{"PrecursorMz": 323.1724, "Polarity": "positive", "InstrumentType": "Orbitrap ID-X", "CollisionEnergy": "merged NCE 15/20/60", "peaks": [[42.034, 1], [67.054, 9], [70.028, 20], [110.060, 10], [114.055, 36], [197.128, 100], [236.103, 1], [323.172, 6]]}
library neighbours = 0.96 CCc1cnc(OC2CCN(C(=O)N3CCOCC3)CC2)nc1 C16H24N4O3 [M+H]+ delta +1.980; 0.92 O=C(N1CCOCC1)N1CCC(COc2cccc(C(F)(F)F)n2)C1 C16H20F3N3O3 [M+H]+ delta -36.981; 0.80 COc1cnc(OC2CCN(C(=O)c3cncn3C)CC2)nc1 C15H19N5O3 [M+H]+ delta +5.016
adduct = [M+H]+
neutral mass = 322.1641
formula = C15H22N4O4
smiles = N1(C(=O)N2CCOCC2)CCCC(Oc2cncc(OC)n2)C1
